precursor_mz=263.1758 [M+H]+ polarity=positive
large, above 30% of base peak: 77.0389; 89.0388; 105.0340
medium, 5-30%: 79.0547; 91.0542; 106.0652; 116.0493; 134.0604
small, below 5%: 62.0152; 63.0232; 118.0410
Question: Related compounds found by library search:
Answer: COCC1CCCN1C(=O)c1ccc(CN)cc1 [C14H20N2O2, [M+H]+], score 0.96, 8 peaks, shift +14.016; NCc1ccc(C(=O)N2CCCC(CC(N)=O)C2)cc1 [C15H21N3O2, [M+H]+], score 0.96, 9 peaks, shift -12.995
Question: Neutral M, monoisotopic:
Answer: 262.1681
Question: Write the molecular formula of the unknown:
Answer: C15H22N2O2
Question: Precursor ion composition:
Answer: C15H23N2O2+
Question: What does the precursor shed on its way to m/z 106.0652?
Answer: C8H15NO2
Question: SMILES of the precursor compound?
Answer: CC(O)C1CCN(C(=O)c2ccc(CN)cc2)CC1
Question: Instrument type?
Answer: Bruker timsTOF Pro 2
Question: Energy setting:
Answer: 60 eV
Question: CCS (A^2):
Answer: 164.6
